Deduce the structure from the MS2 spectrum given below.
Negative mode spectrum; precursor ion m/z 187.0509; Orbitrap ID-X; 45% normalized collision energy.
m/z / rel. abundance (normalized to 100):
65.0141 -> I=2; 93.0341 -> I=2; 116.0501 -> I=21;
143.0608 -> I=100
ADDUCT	[M-H]-
NEUTRAL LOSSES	CO2 (carbon dioxide) to 143.0608
FORMULA	C10H8N2O2
SMILES	O=C(O)c1ccc(-c2cnc[nH]2)cc1
NAME	4-(1H-Imidazol-4-yl)benzoic Acid
